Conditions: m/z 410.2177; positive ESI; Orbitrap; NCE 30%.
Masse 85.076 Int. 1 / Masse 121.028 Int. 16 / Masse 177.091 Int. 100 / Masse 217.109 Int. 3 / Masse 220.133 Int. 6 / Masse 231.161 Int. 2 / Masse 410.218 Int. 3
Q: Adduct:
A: [M+H]+
Q: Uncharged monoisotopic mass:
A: 409.2114
Q: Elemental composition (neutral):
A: C22H27N5O3
Q: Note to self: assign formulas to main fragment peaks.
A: 220.133 C13H18NO2+, 177.091 C11H13O2+, 121.028 C7H5O2+
Q: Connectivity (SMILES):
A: CCCCOc1ccc(C(=O)NCCn2nc(-n3nc(C)cc3C)ccc2=O)cc1
